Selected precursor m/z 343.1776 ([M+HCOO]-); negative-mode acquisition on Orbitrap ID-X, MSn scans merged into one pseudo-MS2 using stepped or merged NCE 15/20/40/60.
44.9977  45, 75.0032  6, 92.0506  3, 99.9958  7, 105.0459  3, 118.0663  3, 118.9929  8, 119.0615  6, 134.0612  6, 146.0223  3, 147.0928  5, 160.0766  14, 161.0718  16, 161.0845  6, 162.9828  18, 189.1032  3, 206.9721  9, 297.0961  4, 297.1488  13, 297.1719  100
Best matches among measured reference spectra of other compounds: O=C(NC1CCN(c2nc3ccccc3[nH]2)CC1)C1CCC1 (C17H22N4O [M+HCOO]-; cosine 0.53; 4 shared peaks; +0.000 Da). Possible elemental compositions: C17H22N4O (+0.1 ppm), C9H24ClFN8 (-0.8 ppm), C17H30S2 (+1.7 ppm), C12H22F4N4 (+4.5 ppm), C16H26O5 (+4.6 ppm); 8 CHNOPSFCl formulas within 5 ppm. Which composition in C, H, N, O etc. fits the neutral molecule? C17H22N4O. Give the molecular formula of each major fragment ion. 297.1719 C17H21N4O-, 161.0718 C9H9N2O-, 160.0766 C10H10NO-. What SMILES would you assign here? CC(=O)Nc1cccc(C(C)NCc2cnc3n2CCC3)c1.
